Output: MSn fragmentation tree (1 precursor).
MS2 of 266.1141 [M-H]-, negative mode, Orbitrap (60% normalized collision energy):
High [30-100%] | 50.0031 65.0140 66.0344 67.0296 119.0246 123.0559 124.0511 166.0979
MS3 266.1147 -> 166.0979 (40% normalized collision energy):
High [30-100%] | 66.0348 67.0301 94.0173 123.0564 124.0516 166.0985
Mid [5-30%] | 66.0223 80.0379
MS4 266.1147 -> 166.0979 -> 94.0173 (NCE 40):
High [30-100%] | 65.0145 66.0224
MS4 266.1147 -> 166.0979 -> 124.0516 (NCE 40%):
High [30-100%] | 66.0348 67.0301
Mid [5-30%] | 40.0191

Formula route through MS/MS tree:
C12H16N3O4- -(C4H4O3)-> C8H12N3O- -(C4H10N)-> C4H2N2O-
C12H16N3O4- -(C4H4O3)-> C8H12N3O- -(C3H6)-> C5H6N3O-
{"formula": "C12H17N3O4", "smiles": "CCCN(CC(=O)O)C(=O)c1cnc2n1CCOC2"}
